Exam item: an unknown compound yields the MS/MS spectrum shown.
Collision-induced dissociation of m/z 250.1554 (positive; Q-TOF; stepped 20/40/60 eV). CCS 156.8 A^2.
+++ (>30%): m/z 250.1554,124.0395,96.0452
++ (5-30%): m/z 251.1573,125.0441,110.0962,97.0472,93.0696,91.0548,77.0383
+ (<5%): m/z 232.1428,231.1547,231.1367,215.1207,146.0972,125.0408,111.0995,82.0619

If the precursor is [M+H]+, then M = 250.1554 - 1.0073 = 249.1481 Da.
Of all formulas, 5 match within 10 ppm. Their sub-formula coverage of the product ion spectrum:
C13H19N3O2 +1.6 ppm, 82%
C10H20FN3O3 -3.0 ppm, 22%
C8H20ClN7 +5.0 ppm, 48%
C11H24NO3P -5.0 ppm, 5%
Evidence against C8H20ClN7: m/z 96.0452 is matched only by C5H6NO+ from C13H19N3O2.
The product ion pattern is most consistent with C13H19N3O2 (mass error +1.6 ppm, RDBE 6).
Annotated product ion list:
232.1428 C13H18N3O+, loss of water (H2O)
124.0395 C6H6NO2+, loss of C7H14N2
110.0962 C7H12N+, loss of C6H8N2O2
96.0452 C5H6NO+, loss of C8H14N2O
93.0696 C7H9+, loss of C6H11N3O2
91.0548 C7H7+, loss of C6H13N3O2
77.0383 C6H5+, loss of C7H15N3O2
Substructure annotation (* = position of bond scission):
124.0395 *C(=O)CCc1ccon1
110.0962 *C1CC(N)C12CCC2
96.0452 *CCc1ccon1
93.0696 *C1CC(*)C12CCC2
The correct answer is N-{3-aminospiro[3.3]heptan-1-yl}-3-(1,2-oxazol-3-yl)propanamide, C13H19N3O2, SMILES NC1CC(NC(=O)CCc2ccon2)C12CCC2.
